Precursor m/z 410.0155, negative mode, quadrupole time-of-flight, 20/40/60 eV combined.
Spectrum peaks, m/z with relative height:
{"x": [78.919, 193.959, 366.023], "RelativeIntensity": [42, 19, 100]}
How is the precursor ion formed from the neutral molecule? [M-H]-. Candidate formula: C19H14BrN3O3. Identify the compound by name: {9-methyl-4-oxo-4H-pyrido[1,2-a]pyrimidin-2-yl}methyl 5-bromo-1H-indole-2-carboxylate. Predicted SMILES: Cc1cccn2c(=O)cc(COC(=O)c3cc4cc(Br)ccc4[nH]3)nc12.
